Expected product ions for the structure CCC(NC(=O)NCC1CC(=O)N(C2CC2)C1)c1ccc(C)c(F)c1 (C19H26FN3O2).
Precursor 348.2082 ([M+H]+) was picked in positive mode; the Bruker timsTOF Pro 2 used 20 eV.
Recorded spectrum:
72.081 ... 234 C4H10N+; 123.061 ... 287 C8H8F+; 151.092 ... 671 C10H12F+; 155.119 ... 1000 C8H15N2O+; 181.098 ... 316 C9H13N2O2+; 198.124 ... 868 C9H16N3O2+
CCS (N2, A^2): 177.8
